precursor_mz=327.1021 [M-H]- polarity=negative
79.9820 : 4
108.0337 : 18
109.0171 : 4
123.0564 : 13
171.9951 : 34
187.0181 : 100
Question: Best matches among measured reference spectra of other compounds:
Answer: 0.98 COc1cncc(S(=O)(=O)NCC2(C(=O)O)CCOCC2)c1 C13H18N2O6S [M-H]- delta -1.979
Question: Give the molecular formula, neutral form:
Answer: C14H20N2O5S
Question: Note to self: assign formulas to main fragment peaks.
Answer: 187.0181 C6H7N2O3S-, 171.9951 C5H4N2O3S-, 79.9820 H2NO2S-
Question: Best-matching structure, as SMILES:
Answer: n1cc(OC)cc(S(=O)(=O)NC2(CC(=O)O)CCCCC2)c1
Question: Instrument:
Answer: Bruker timsTOF Pro 2
Question: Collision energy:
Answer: 40 eV
Question: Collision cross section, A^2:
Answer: 169.3
